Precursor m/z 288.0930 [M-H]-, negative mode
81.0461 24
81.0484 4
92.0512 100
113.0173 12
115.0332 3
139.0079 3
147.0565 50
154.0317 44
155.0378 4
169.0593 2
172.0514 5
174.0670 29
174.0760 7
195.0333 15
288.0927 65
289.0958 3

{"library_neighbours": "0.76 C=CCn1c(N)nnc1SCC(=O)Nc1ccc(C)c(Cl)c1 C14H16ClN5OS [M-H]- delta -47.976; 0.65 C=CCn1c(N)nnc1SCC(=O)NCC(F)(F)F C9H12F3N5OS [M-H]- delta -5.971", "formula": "C13H15N5OS", "fragments": "195.0333 C7H7N4OS-; 92.0512 C6H6N-", "smiles": "C=CCn1c(N)nnc1SCC(=O)Nc1ccccc1", "name": "2-{[5-amino-4-(prop-2-en-1-yl)-4H-1,2,4-triazol-3-yl]sulfanyl}-N-phenylacetamide", "instrument": "Bruker timsTOF Pro 2", "collision_energy": "20/40/60 eV combined", "ccs": "168.1"}
